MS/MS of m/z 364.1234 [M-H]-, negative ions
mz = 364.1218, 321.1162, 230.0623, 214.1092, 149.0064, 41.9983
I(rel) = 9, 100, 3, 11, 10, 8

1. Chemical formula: C19H19N5OS
2. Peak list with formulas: 149.0064 C8H5OS-, 41.9983 CNO-
3. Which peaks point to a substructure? 41.9983 = cyanate
4. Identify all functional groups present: amide, nitrile, thioether, benzene ring, pyridine
5. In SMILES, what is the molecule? CCc1c(C#N)c(SC(C(N)=O)c2ccccc2)nc(N(C)C)c1C#N
6. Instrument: Orbitrap ID-X
7. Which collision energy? 15% (normalized)
